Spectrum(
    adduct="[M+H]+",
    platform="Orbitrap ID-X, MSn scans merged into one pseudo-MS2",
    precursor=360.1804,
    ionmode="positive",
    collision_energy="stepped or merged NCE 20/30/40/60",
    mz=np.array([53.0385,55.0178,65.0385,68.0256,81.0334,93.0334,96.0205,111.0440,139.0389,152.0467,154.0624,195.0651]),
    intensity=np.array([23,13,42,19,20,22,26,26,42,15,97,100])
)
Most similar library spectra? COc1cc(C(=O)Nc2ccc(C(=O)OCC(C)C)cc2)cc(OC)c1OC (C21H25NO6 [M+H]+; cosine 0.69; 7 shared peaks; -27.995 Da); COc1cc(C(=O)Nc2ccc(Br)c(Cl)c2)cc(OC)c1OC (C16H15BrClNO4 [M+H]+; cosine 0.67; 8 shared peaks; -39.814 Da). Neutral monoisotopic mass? 359.1733. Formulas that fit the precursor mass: C20H25NO5 (-0.4 ppm), C11H27FN5O5P (-0.7 ppm), C13H28ClF2N5S (+2.6 ppm), C13H22F5N5O (-3.7 ppm), C10H27Cl2N9O (+4.3 ppm); 26 CHNOPSFCl formulas within 5 ppm. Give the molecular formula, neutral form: C20H25NO5. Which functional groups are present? amide, phenol, methoxy, benzene ring. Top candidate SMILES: COc1cc(C(=O)Nc2cc(C)c(O)cc2C(C)C)cc(OC)c1OC.
